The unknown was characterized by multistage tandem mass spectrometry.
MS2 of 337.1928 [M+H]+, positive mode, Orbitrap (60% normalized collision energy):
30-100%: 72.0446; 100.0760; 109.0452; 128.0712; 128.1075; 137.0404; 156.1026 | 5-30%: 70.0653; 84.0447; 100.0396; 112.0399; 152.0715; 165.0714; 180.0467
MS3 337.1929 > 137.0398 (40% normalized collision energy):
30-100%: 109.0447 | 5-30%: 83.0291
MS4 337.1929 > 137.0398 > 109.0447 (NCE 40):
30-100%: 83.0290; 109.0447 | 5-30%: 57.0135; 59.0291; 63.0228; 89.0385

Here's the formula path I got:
C18H26FN2O3+ -(C10H20N2O2)-> C8H6FO+ -(CO)-> C7H6F+
{"formula": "C18H25FN2O3", "smiles": "CCN(CC)C(=O)CCC(=O)N1CCC(Oc2cccc(F)c2)C1"}
